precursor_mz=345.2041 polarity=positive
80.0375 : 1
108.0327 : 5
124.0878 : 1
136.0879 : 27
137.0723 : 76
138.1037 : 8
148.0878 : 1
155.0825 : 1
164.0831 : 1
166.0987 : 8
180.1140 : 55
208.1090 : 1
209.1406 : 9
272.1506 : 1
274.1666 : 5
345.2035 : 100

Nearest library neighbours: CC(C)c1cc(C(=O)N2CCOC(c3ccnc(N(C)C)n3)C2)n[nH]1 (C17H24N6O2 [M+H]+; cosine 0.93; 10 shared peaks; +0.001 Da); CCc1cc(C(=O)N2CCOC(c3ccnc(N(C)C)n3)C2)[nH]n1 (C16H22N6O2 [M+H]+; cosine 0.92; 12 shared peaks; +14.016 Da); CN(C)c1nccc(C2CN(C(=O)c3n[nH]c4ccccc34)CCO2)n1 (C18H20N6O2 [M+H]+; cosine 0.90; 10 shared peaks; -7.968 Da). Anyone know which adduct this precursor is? [M+H]+. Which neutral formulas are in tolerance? C17H24N6O2 (+2.2 ppm), C15H29N4O3P (-2.6 ppm), C14H30F2N2O3S (+6.7 ppm); 38 CHNOPSFCl formulas within 10 ppm. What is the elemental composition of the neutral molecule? C17H24N6O2. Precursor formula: C17H25N6O2+. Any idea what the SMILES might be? CCCc1cc(C(=O)N2CCOC(c3ccnc(N(C)C)n3)C2)[nH]n1. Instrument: Bruker timsTOF Pro 2. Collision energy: 20/40/60 eV combined. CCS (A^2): 182.3.
